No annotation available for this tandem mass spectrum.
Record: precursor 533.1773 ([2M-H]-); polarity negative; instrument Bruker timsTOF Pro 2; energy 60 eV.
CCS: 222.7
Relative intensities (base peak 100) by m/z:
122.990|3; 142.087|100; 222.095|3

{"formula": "C13H17NO3S", "groups": "carboxylic acid; amide; pyrrolidine; thiophene", "smiles": "O=C(O)CCC1CCN(C(=O)Cc2ccsc2)C1"}
